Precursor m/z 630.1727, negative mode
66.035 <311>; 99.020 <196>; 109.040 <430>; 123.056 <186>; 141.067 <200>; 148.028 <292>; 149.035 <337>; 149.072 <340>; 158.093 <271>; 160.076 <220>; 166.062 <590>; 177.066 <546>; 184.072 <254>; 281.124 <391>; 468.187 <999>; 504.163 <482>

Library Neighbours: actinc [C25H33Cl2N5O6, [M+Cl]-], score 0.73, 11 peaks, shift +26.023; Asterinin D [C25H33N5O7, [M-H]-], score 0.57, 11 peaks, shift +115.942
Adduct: [M+HCOO]-
Formula: C25H33Cl2N5O7
Precursor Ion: C26H34Cl2N5O9-
Rdbe: 11
Class: Hybrid peptides
Groups: lactam; alcohol; benzene ring; pyrrolidine
Smiles: CCC1NC(=O)C2C(Cl)C(Cl)CN2C(=O)C(C(C)O)NC(=O)CC(c2ccccc2)NC(=O)C(CO)NC1=O
Name: Astin A
Instrument: Orbitrap ID-X
Collision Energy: merged NCE 15/20/60
